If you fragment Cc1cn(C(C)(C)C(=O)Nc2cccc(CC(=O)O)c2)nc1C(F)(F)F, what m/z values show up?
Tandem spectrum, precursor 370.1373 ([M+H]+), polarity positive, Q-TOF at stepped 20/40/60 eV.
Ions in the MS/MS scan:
|No.|peak_mz|norm. int. (%)|annotation|
|---|---|---|---|
|1|130.066|4||
|2|131.042|20|C5H5F2N2+|
|3|131.074|14||
|4|146.097|15|C10H12N+|
|5|147.104|8|C10H13N+|
|6|148.112|5|C10H14N+|
|7|151.048|19|C5H6F3N2+|
|8|159.068|6|C10H9NO+|
|9|171.073|3|C8H9F2N2+|
|10|174.092|22||
|11|176.108|3|C11H14NO+|
|12|191.080|43|C8H10F3N2+|
|13|192.102|100|C11H14NO2+|
|14|220.097|3|C12H14NO3+|
|15|324.133|20|C16H17F3N3O+|
|16|370.138|11|C17H19F3N3O3+|
Collision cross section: 188.4
